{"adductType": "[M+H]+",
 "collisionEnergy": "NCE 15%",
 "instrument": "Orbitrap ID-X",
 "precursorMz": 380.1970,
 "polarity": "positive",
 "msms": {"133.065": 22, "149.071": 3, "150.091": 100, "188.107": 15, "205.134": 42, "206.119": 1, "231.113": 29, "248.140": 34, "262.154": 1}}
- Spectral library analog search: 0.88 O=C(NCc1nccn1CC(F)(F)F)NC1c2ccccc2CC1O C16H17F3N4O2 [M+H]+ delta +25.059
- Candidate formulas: C22H25N3O3 (+0.3 ppm), C10H25F4N9S (+2.0 ppm), C17H26ClN7O (+2.6 ppm), C20H30NO4P (-4.0 ppm), C11H27F2N5O7 (+4.9 ppm); 30 CHNOPSFCl formulas within 5 ppm
- Which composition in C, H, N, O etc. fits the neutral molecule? C22H25N3O3
- Structure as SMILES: O=C(NCc1cccc(NC(=O)C2CCC2)c1)NC1c2ccccc2CC1O
